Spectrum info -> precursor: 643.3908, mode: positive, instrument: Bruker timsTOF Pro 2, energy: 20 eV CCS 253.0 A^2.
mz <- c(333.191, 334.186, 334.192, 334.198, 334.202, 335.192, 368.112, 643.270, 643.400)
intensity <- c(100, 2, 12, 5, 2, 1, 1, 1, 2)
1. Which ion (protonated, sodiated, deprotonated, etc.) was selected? [2M+Na]+
2. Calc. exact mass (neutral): 310.2005
3. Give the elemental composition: C15H26N4O3
